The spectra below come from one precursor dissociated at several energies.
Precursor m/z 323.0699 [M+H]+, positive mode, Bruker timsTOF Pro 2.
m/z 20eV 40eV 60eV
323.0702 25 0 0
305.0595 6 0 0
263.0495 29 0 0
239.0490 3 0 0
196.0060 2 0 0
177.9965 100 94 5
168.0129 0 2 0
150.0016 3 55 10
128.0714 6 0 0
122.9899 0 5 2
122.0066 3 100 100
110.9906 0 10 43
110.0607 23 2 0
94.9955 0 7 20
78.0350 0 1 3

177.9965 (C8H4NO2S+) dominates at low energy and 122.0066 (C6H4NS+) at high energy.
Which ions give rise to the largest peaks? 263.0495 C12H11N2O3S+, 177.9965 C8H4NO2S+, 150.0016 C7H4NOS+, 122.0066 C6H4NS+, 110.0607 C6H8NO+
Give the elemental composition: C14H14N2O5S
Inferred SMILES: O=C(O)CC1CN(C(=O)c2ncoc2-c2cccs2)CCO1
